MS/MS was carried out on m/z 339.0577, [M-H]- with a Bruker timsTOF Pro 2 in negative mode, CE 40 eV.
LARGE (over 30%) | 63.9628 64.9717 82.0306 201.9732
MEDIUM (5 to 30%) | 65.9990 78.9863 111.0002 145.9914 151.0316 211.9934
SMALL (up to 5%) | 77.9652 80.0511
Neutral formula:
C15H17ClN2O3S
Annotation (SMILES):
O=S(=O)(Cc1ccno1)NC(c1ccc(Cl)cc1)C1CCC1
